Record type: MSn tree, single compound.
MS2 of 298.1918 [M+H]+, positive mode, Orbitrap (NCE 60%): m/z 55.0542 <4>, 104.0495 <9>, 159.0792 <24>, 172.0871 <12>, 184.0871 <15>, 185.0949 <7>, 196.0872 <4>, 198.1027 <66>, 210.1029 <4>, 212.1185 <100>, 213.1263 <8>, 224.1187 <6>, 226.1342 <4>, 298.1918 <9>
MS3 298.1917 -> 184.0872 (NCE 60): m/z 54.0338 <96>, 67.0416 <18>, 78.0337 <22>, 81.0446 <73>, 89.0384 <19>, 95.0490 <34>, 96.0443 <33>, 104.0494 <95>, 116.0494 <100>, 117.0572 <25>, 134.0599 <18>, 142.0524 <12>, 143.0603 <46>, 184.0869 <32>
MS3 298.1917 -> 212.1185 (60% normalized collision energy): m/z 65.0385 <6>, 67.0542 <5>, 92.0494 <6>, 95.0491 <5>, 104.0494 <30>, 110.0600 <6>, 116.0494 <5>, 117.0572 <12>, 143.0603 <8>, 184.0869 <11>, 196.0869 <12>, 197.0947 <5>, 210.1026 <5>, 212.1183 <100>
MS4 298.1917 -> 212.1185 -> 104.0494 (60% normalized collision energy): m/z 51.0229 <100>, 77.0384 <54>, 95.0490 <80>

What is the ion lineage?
C18H24N3O+ -(C7H14O)-> C11H10N3+
C18H24N3O+ -(C5H10O)-> C13H14N3+
Formula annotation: C18H23N3O
Which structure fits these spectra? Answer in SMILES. c1ccc(-c2nnc3n2CCCCC3C2CCOCC2)cc1
